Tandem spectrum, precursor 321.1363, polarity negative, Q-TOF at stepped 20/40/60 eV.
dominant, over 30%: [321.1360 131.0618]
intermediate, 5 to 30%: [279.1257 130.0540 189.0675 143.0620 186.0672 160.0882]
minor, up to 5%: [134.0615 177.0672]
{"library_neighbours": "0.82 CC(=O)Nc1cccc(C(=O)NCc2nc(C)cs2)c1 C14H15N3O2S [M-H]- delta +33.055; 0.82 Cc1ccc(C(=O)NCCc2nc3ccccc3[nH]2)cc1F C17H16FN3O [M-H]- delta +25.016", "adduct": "[M-H]-", "formula": "C18H18N4O2", "fragments": "279.1257 C16H15N4O-, 131.0618 C8H7N2-, 130.0540 C8H6N2-", "smiles": "CC(=O)Nc1ccc(C(=O)NCCc2nc3ccccc3[nH]2)cc1"}
